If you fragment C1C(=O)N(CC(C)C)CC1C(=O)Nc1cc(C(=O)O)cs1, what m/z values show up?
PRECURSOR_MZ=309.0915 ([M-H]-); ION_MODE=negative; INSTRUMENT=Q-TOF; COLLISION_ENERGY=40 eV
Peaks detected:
s (>30%)	98.008; 207.114; 231.114
m (5-30%)	80.982; 98.026; 154.087; 174.044; 183.114; 200.075; 203.118; 219.114; 265.102
w (<5%)	97.000; 126.092; 159.056; 162.043; 179.005; 224.075
